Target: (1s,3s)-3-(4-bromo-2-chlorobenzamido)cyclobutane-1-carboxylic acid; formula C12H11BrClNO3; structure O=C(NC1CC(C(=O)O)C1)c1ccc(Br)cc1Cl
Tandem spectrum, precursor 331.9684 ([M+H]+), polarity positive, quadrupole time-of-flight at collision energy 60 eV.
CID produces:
strong (>30%): 188.910 216.906
medium (5-30%): 81.035 108.984 109.991 109.999
